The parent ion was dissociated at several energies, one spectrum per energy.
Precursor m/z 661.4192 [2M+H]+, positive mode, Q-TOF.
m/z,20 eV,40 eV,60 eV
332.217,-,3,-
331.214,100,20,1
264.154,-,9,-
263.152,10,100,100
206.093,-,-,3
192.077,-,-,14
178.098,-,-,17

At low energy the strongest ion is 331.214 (C18H27N4O2+), but at high energy 263.152 (C13H19N4O2+) outgrows it.
{"fragments": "331.214 C18H27N4O2+; 263.152 C13H19N4O2+; 192.077 C9H10N3O2+; 178.098 C9H12N3O+", "formula": "C18H26N4O2", "smiles": "CC(C1CC1)N(C(=O)Cn1cc(C(=O)N2CCCC2)cn1)C1CC1"}
